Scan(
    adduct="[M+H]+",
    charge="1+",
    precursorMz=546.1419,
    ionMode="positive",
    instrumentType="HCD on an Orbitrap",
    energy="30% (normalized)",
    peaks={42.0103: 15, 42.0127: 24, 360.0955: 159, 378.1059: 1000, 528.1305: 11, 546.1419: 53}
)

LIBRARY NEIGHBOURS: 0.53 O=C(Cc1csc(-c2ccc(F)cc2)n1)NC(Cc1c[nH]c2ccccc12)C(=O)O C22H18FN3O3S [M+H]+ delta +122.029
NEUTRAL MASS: 545.1345
CANDIDATE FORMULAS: C25H22F3N5O4S (+0.3 ppm), C21H27F4NO9S (+0.7 ppm), C18H26ClF2N5O10 (+1.8 ppm), C23H29Cl2N3O8 (+2.7 ppm), C22H21ClF5N7O2 (-3.5 ppm); 296 CHNOPSFCl formulas within 5 ppm
FORMULA: C25H22F3N5O4S
SMILES: Cc1c(-c2ccnn2C)cc(C(=O)NCc2ccc(S(C)(=O)=O)cn2)c(=O)n1-c1cccc(C(F)(F)F)c1
